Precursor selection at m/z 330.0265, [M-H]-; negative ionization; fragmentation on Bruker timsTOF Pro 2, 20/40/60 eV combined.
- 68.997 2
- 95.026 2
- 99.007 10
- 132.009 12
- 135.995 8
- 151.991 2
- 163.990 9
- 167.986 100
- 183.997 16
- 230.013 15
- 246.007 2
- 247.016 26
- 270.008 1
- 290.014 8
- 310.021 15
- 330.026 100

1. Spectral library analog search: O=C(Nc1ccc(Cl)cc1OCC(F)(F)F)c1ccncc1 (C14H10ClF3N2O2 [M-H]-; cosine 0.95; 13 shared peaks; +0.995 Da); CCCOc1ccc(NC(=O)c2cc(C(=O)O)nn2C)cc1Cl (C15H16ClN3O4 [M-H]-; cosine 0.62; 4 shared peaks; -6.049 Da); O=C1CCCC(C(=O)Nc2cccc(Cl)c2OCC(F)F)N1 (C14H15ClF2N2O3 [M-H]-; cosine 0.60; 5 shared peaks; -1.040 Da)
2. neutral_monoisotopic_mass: 331.0335
3. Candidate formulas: C13H9ClF3N3O2 (+0.7 ppm), C9H10F4N3O4P (-2.2 ppm), C14H4F3N5O2 (+6.2 ppm); 87 CHNOPSFCl formulas within 10 ppm
4. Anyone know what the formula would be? C13H9ClF3N3O2
5. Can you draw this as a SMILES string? O=C(Nc1ccc(Cl)cc1OCC(F)(F)F)c1ccnnc1
